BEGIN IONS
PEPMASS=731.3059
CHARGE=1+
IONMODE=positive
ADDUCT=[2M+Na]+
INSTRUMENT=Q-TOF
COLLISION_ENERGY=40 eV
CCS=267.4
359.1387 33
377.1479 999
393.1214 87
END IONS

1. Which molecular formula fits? C20H22N2O4
2. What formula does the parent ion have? C40H44N4NaO8+
